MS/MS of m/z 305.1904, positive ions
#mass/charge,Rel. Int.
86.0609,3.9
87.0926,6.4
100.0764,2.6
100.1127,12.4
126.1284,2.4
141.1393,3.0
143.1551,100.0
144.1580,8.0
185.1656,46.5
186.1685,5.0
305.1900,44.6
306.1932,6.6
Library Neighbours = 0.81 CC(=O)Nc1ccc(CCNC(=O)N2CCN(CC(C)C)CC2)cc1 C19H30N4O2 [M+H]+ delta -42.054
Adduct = [M+H]+
Formula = C14H28N2O3S
Precursor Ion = C14H29N2O3S+
Fragments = 185.1656 C10H21N2O+; 143.1551 C8H19N2+; 100.1127 C6H14N+
Rdbe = 2
Groups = amide; sulfone; tertiary amine; piperazine
Smiles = CC(C)C1CN(C)CCN1C(=O)CS(=O)(=O)C(C)(C)C
Instrument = Bruker timsTOF Pro 2
Collision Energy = 20/40/60 eV combined
Ccs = 169.0
